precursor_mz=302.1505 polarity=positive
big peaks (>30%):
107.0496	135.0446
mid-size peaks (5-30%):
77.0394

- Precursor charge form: [M+H]+
- Give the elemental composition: C16H19N3O3
- Fragment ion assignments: 135.0446 C8H7O2+; 107.0496 C7H7O+; 77.0394 C6H5+
- Informative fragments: 77.0394 = phenyl
- Can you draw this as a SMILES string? Cc1noc(C2CCCN(Cc3ccc(C(=O)O)cc3)C2)n1
- Which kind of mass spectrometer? Bruker timsTOF Pro 2
- Energy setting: 40 eV
- CCS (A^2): 179.3
